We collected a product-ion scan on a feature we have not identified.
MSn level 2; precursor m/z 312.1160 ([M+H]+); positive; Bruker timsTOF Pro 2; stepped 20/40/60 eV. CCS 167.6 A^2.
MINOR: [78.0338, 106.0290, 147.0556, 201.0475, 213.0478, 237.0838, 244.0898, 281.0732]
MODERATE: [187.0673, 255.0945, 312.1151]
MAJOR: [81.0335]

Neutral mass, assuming [M+H]+: 312.1160 - 1.0073 = 311.1087 Da.
Note: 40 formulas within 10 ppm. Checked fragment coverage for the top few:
C15H19FNO3P +0.2 ppm, 100%
C14H15F2N3O3 +1.9 ppm, 100%
C18H18NO2P +3.9 ppm, 100%
C17H14FN3O2 +5.5 ppm, 100%
C14H15F2N3O3 or C18H18NO2P? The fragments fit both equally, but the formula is C14H15F2N3O3 (+1.9 ppm, RDBE 8).
Working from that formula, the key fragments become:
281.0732 C13H11F2N2O3+, loss of methylamine (CH5N)
213.0478 C9H7F2N2O2+, loss of C5H9NO
81.0335 C5H5O+, loss of C9H11F2N3O2
Rough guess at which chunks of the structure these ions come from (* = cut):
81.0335 *Cc1ccco1
The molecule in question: 1-[6-(2,2-difluoroethoxy)pyridin-2-yl]-3-[(furan-2-yl)methyl]-3-methylurea (C14H15F2N3O3), SMILES CN(Cc1ccco1)C(=O)Nc1cccc(OCC(F)F)n1.
